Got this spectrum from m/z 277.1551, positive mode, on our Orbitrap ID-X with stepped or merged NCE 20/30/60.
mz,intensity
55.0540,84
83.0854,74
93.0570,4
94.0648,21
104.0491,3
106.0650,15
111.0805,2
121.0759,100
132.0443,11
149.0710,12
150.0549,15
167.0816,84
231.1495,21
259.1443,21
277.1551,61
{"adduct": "[M+H]+", "formula": "C15H20N2O3", "name": "2-(cyclohexylformamido)-3-(pyridin-2-yl)propanoic acid", "smiles": "O=C(NC(Cc1ccccn1)C(=O)O)C1CCCCC1"}
